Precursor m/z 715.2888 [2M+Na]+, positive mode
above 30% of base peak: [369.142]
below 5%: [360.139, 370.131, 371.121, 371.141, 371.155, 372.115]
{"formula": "C16H21F3N2O3", "instrument": "Bruker timsTOF Pro 2", "collision_energy": "stepped 20/40/60 eV", "ccs": "249.9"}
